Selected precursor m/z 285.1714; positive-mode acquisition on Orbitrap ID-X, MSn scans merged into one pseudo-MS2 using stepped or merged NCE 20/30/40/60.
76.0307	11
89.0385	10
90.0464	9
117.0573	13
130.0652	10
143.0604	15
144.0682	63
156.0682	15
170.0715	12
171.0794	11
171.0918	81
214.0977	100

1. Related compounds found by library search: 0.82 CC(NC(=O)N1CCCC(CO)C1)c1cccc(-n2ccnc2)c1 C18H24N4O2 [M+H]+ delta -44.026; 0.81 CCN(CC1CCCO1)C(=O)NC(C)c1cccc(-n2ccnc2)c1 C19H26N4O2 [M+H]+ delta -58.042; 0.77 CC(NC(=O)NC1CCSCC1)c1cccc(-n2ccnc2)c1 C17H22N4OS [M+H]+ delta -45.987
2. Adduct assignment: [M+H]+
3. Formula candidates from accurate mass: C8H22ClFN8 (+0.4 ppm), C16H20N4O (+1.5 ppm), C8H24N6O3S (+3.7 ppm), C14H25N2O2P (-4.4 ppm), C15H25ClN2O (-5.0 ppm); 8 CHNOPSFCl formulas within 5 ppm
4. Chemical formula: C16H20N4O
5. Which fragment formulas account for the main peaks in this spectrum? 214.0977 C12H12N3O+, 171.0918 C11H11N2+, 156.0682 C10H8N2+, 144.0682 C9H8N2+, 143.0604 C9H7N2+
6. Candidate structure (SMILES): CC(NC(=O)N1CCCC1)c1ccc(-n2ccnc2)cc1
